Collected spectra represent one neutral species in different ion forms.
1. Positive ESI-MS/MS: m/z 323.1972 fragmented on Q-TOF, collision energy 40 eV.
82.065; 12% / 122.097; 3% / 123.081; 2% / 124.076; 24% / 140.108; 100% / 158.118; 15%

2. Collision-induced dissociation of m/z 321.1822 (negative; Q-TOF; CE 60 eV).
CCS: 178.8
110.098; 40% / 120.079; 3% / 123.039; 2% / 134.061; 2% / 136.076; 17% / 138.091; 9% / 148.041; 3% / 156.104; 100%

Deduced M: 322.1899 from 323.1972 as [M+H]+; 322.1895 from 321.1822 as [M-H]-.
What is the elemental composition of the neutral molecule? C17H26N2O4. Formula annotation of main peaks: from the [M+H]+ precursor, 158.118 C8H16NO2+, 140.108 C8H14NO+, 124.076 C7H10NO+, 82.065 C5H8N+. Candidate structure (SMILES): Cc1noc(C)c1C(C)CC(=O)N1CCCCC1CCC(=O)O.
